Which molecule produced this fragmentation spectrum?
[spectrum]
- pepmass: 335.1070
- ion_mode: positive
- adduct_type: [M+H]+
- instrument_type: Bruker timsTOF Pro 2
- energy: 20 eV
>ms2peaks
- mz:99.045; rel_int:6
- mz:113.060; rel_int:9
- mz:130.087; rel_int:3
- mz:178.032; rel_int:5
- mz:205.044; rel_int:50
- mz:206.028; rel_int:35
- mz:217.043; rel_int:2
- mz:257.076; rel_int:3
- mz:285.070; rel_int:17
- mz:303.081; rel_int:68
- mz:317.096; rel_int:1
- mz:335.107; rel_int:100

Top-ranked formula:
C16H18N2O4S
Which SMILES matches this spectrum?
COC(=O)C1(CNC(=O)Cc2nc(-c3ccco3)c(C)s2)CC1
